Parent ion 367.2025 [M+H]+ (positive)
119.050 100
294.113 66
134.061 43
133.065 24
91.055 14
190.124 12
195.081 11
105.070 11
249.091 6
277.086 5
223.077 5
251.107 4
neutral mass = 366.1943
formula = C22H26N2O3
fragments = 294.113 C18H16NO3+; 249.091 C17H13O2+; 190.124 C12H16NO+; 134.061 C8H8NO+; 133.065 C9H9O+; 119.050 C8H7O+; 105.070 C8H9+; 91.055 C7H7+
smiles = CCC(C)NC(=O)c1cccc(CNC(=O)C2COc3ccccc3C2)c1
instrument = Bruker timsTOF Pro 2
collision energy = 40 eV
ccs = 186.7
